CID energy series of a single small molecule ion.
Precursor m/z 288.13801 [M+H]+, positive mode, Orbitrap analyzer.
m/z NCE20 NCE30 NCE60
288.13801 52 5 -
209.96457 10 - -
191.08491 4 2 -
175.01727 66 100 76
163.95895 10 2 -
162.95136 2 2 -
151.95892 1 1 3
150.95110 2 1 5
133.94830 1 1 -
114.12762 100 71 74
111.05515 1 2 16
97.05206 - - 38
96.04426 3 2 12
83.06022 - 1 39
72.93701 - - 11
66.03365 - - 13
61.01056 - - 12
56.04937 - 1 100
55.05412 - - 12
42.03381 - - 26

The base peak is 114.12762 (C7H16N+) when the collision energy is low and 56.04937 (C3H6N+) when it is high.
Question: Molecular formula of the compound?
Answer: C12H21N3O3S
Question: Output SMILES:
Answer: CCC1CCN(S(=O)(=O)NCc2ocnc2C)CC1
